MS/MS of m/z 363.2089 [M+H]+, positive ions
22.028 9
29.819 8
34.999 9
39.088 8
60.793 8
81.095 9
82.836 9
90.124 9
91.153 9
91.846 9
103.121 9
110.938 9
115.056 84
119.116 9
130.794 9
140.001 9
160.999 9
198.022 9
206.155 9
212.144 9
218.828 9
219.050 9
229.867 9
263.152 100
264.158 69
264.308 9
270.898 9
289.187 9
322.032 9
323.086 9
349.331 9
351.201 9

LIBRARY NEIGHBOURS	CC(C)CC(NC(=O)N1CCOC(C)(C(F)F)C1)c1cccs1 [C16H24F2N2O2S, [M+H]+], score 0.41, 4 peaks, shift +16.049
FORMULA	C20H27FN2O3
PRECURSOR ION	C20H28FN2O3+
FRAGMENTS	289.187 C17H25N2O2+
SMILES	CC(C)(C)OC(=O)N1CCCCC1C(=O)NC1CC1c1ccc(F)cc1
INSTRUMENT	Bruker timsTOF Pro 2
COLLISION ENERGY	stepped 20/40/60 eV
CCS	276.1
